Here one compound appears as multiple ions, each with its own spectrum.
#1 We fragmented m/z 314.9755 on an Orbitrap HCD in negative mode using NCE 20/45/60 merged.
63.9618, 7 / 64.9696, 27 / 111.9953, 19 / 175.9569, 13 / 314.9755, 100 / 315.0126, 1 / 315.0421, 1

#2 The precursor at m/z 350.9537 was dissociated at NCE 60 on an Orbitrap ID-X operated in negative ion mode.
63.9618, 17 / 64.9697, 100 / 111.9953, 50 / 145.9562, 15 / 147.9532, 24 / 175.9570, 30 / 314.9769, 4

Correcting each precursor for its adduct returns 315.9828 from 314.9755 as [M-H]-, 315.9843 from 350.9537 as [M+Cl]-.
Question: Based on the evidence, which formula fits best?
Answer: C12H10Cl2N2O2S
Question: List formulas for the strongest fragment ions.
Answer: from the [M-H]- precursor, 111.9953 C5H3ClN-, 64.9696 HO2S-, 63.9618 O2S-
Question: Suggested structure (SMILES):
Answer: O=S(=O)(NCc1ccc(Cl)cc1)c1ccc(Cl)nc1
